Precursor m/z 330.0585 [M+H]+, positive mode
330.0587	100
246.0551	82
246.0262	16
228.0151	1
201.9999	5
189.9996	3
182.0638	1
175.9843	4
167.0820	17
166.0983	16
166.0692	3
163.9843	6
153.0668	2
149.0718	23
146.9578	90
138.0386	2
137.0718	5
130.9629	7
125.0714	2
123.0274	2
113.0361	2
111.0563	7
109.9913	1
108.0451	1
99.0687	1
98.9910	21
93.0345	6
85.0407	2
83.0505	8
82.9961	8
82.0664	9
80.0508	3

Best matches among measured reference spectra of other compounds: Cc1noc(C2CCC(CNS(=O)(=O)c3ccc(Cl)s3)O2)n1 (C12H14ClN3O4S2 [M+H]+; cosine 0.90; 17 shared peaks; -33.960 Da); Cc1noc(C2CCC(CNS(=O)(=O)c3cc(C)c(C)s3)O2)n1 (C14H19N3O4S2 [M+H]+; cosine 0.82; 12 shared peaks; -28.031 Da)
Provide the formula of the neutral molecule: C12H15N3O4S2
Annotate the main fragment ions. 246.0551 C8H12N3O4S+, 246.0262 C9H12NO3S2+, 167.0820 C8H11N2O2+, 166.0983 C8H12N3O+, 149.0718 C8H9N2O+, 146.9578 C4H3O2S2+, 82.9961 C4H3S+, 82.0664 C5H8N+
Calculate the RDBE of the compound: 7
Best-matching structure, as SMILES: Cc1noc(C2CCC(CNS(=O)(=O)c3cccs3)O2)n1
MS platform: Bruker timsTOF Pro 2
Energy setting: stepped 20/40/60 eV
Collision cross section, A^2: 165.2
